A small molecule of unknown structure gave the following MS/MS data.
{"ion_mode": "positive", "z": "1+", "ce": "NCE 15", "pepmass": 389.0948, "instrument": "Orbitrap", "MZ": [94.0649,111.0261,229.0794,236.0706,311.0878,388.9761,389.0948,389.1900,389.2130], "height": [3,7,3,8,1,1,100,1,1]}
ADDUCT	[M+H]+
FORMULA	C22H16N2O3S
SMILES	O=C1c2ccccc2C2(O)N(c3ccccc3)C(=S)N(c3ccccc3)C12O
